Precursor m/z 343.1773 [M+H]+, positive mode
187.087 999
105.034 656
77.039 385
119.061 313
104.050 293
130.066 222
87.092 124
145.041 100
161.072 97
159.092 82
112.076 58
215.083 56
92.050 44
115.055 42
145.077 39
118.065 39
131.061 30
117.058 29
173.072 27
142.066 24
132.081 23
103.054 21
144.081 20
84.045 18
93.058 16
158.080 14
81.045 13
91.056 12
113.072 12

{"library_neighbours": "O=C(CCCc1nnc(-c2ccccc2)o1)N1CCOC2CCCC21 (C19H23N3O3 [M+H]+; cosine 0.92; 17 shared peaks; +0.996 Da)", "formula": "C18H22N4O3", "smiles": "c1ccc(-c2nnc(CCCC(=O)N3CCN(C(C)=O)CC3)o2)cc1", "instrument": "Bruker timsTOF Pro 2", "collision_energy": "60 eV", "ccs": "172.7"}
